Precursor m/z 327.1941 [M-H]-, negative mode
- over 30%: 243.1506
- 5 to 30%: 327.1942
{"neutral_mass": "328.2012", "formula": "C17H24N6O", "precursor_ion": "C17H23N6O-", "fragments": "243.1506 C15H19N2O-", "rdbe": "9", "smiles": "C1(NC(=O)c2ccc(NCc3nnnn3C)c(C)c2)CCCCC1", "name": "N-cyclohexyl-3-methyl-4-{[(1-methyl-1H-1,2,3,4-tetrazol-5-yl)methyl]amino}benzamide", "instrument": "Bruker timsTOF Pro 2", "collision_energy": "20 eV", "ccs": "192.6"}
